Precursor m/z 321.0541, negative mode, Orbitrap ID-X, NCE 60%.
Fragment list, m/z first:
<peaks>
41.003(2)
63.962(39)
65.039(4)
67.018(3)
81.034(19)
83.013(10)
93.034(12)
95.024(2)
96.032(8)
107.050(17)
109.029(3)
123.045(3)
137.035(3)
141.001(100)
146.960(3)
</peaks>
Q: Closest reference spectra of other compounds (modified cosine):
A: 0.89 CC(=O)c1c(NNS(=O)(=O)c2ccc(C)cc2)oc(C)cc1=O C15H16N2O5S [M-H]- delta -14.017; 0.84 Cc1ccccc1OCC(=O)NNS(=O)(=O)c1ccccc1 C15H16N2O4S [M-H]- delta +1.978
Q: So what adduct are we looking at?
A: [M-H]-
Q: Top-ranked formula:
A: C14H14N2O5S
Q: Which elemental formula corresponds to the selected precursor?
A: C14H13N2O5S-
Q: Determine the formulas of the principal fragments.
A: 141.001 C6H5O2S-, 93.034 C6H5O-, 83.013 C4H3O2-, 81.034 C5H5O-, 63.962 O2S-
Q: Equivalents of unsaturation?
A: 9
Q: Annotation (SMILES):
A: c1(S(=O)(=O)NN=C(C)c2c(O)cc(C)oc2=O)ccccc1
Q: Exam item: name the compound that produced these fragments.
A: N'-[1-(4-hydroxy-6-methyl-2-oxo-2H-pyran-3-yl)ethylidene]benzenesulfonohydrazide
